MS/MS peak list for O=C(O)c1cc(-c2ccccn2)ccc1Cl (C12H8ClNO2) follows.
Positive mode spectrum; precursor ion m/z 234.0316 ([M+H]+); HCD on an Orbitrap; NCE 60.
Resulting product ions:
* m/z: 51.0229; I: 21
* m/z: 78.0337; I: 75; annotation: C5H4N+
* m/z: 96.0442; I: 100
* m/z: 127.0540; I: 16
* m/z: 128.0493; I: 9
* m/z: 128.0617; I: 6
* m/z: 145.0646; I: 32
* m/z: 146.0599; I: 7
* m/z: 153.0571; I: 56; annotation: C11H7N+
* m/z: 154.0649; I: 60; annotation: C11H8N+
* m/z: 155.0731; I: 5; annotation: C11H9N+
* m/z: 170.0599; I: 10; annotation: C11H8NO+
* m/z: 188.0260; I: 75; annotation: C11H7ClN+
* m/z: 190.0416; I: 25; annotation: C11H9ClN+
* m/z: 216.0208; I: 14; annotation: C12H7ClNO+
